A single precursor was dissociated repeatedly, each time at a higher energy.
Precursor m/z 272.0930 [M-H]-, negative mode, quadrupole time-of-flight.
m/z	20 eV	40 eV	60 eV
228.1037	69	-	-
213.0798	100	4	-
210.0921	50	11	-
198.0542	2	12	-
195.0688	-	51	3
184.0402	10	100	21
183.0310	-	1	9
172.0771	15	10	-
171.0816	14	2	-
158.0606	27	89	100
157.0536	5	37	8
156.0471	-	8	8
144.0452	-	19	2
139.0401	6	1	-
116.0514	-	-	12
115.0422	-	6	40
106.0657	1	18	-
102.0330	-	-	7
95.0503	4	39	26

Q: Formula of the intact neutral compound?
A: C15H15NO4
Q: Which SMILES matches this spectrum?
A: c1ccc(N(C)C(=O)c2ccc(CC)o2)c(C(=O)O)c1
